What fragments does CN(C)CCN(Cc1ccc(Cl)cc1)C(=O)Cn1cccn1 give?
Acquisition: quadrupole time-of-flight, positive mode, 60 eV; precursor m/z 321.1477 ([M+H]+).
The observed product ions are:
strong (>30%): 125.0159
medium (5-30%): 89.0395 99.0005
CCS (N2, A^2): 171.6
